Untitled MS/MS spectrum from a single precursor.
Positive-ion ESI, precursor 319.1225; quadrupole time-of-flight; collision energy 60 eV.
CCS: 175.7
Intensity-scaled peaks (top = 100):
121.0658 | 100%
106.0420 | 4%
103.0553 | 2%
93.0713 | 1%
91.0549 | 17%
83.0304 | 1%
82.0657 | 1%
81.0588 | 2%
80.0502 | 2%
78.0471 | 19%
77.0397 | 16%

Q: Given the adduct [M+H]+, what is the neutral mass? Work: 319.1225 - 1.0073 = 318.1152 Da.
Taking C15H18N4O2S from the 57 candidates at 10 ppm (+0.6 ppm error, RDBE 9).
Can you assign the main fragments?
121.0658 C8H9O+, loss of C7H10N4OS; methoxybenzyl
91.0549 C7H7+, loss of C8H12N4O2S; benzyl/tropylium
78.0471 C6H6+, loss of C9H13N4O2S
77.0397 C6H5+, loss of C9H14N4O2S; phenyl
Observed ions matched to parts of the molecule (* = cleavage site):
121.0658 *Cc1ccc(OC)cc1
91.0549 *Cc1ccc(*)cc1
78.0471 *c1ccc(*)cc1
77.0397 *c1ccc(*)cc1
Match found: C15H18N4O2S / COc1ccc(CN2CCC2C(=O)Nc2nnc(C)s2)cc1
